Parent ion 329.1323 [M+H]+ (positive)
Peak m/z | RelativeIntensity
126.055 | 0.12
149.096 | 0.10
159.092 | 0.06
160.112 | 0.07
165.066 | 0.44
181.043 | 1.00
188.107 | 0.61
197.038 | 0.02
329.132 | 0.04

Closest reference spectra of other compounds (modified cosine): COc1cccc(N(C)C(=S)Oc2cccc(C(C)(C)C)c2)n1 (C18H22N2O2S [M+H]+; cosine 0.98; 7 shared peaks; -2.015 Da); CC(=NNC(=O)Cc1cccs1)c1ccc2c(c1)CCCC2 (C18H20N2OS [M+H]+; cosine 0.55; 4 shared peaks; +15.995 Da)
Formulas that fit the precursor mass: C16H14F2N6 (+0.7 ppm), C13H23F3N2S2 (-1.4 ppm), C18H20N2O2S (+1.4 ppm), C10H24N4O4S2 (+3.4 ppm), C16H25O3PS (-3.6 ppm); 29 CHNOPSFCl formulas within 5 ppm
Give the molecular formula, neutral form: C18H20N2O2S
So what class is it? Benzenoids / Tetralins
Exam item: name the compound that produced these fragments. Liranaftate
Structural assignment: COc1cccc(N(C)C(=S)Oc2ccc3c(c2)CCCC3)n1
Which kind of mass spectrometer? Orbitrap ID-X
Collision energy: NCE 20
